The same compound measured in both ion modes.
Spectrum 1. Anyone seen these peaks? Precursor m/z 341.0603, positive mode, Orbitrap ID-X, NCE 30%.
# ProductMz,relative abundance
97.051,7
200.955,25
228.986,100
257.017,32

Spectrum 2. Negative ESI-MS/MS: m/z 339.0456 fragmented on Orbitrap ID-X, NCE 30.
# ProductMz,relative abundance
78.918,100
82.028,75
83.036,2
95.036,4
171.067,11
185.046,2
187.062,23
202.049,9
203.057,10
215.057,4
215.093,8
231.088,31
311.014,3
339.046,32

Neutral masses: 340.0530 from 341.0603 as [M+H]+; 340.0529 from 339.0456 as [M-H]-.
1. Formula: C13H17BrN4O2
2. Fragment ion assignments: from the [M-H]- precursor, 231.088 C11H11N4O2-, 215.093 C11H11N4O-, 95.036 C3H3N4-, 82.028 C2H2N4-, 78.918 Br-
3. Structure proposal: CCOc1cc(CNc2ncn[nH]2)cc(Br)c1OCC
